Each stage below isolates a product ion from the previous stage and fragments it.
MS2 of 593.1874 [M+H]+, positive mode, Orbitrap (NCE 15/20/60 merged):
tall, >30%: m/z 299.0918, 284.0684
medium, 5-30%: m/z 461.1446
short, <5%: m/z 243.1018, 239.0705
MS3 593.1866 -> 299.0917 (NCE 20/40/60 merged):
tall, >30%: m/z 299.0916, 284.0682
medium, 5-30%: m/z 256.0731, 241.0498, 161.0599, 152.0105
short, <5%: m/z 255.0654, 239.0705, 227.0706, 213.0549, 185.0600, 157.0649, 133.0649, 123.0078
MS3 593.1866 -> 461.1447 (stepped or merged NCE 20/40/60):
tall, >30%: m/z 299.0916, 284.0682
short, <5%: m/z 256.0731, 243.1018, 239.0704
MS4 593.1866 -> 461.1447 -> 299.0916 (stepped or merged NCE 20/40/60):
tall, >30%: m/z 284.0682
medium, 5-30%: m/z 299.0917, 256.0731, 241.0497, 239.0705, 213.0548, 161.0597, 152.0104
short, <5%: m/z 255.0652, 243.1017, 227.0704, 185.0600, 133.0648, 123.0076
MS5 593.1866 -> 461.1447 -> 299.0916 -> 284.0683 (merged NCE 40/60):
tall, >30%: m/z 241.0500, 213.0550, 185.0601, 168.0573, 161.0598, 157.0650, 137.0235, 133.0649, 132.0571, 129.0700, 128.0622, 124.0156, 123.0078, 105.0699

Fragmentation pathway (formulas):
C28H33O14+ -(C11H18O9)-> C17H15O5+
C28H33O14+ -(C5H8O4)-> C23H25O10+ -(C6H10O5)-> C17H15O5+ -(CH3)-> C16H12O5+
{"formula": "C28H32O14", "smiles": "COc1ccc(-c2coc3c(OC)c(OC4OC(COC5OCC(O)(CO)C5O)C(O)C(O)C4O)ccc3c2=O)cc1"}
